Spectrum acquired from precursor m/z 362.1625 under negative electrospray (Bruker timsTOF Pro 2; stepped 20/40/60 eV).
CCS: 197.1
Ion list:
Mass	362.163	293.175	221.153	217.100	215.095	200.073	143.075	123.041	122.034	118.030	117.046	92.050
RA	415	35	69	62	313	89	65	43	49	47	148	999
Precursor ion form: [M-H]-. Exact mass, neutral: 363.1695. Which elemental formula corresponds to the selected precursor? C20H20N5O2-. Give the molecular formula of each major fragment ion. 217.100 C12H13N2O2-; 215.095 C11H11N4O-; 200.073 C12H10NO2-; 143.075 C10H9N-; 92.050 C6H6N-. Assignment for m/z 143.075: C10H9N-. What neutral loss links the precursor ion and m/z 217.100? C8H7N3. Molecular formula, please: C20H21N5O2. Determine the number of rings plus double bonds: 13. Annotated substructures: amide, benzene ring. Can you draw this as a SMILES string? C(=O)(CN(C)C(=O)c1cnn(-c2ccccc2)n1)Nc1ccccc1CC. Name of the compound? N-(2-ethylphenyl)-2-[N-methyl-1-(2-phenyl-2H-1,2,3-triazol-4-yl)formamido]acetamide.
